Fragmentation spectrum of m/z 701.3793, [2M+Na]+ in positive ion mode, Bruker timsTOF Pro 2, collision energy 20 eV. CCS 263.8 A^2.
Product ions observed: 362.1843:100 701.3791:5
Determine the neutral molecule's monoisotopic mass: 339.1947. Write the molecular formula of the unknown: C20H25N3O2. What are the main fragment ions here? 362.1843 C20H25N3NaO2+.
